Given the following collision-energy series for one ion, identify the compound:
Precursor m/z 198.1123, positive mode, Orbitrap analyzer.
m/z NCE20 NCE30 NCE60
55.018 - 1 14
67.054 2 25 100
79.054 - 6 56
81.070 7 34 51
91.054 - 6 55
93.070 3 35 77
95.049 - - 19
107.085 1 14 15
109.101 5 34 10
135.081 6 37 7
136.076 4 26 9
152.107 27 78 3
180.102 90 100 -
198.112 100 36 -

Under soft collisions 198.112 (C10H16NO3+) leads; under hard collisions 67.054 (C5H7+) leads.
What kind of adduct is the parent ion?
[M+H]+
Main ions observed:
180.102 C10H14NO2+, 152.107 C9H14NO+, 136.076 C8H10NO+, 135.081 C9H11O+, 109.101 C8H13+, 107.085 C8H11+, 95.049 C6H7O+, 93.070 C7H9+
State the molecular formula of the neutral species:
C10H15NO3
Proposed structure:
O=C1CC(C(=O)O)C2CCCCC2N1
Name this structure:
2-oxo-decahydroquinoline-4-carboxylic acid
